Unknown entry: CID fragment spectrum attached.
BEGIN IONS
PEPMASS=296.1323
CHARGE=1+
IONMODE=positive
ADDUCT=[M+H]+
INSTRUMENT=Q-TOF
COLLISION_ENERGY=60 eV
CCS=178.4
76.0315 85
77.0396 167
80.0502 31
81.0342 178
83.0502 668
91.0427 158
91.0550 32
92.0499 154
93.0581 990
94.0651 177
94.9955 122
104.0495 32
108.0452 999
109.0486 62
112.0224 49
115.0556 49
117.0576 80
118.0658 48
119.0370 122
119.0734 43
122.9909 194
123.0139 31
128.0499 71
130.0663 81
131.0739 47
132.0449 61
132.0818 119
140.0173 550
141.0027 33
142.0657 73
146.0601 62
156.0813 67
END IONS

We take [M+H]+, so the intact neutral weighs 296.1323 - 1.0073 = 295.1250 Da.
My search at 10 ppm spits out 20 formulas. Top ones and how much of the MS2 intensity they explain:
C15H21NO3S +2.7 ppm, 99%
C9H22N5O2PS +6.2 ppm, 89%
C8H18FN7O2S +8.0 ppm, 94%
Fragment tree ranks C15H21NO3S first (+2.7 ppm, RDBE 6).
Observed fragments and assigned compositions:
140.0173 C6H6NOS+, loss of C9H16O2
122.9909 C6H3OS+, loss of C9H19NO2
93.0581 C6H7N+, loss of C9H15O3S
83.0502 C5H7O+, loss of C10H15NO2S
81.0342 C5H5O+, loss of C10H17NO2S
Confirmed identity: 2-methyl-N-[4-(2-methylpropane-2-sulfonyl)phenyl]cyclopropane-1-carboxamide, C15H21NO3S, CC1CC1C(=O)Nc1ccc(S(=O)(=O)C(C)(C)C)cc1
